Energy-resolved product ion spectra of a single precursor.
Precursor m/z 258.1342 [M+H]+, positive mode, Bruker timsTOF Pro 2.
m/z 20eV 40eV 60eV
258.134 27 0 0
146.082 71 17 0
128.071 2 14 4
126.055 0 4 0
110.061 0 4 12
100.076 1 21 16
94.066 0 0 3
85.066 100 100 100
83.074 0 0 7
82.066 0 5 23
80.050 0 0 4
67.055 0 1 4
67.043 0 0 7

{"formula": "C12H19NO5", "smiles": "C1CCN(C(=O)C2(C)CCCO2)CC1(O)C(=O)O"}
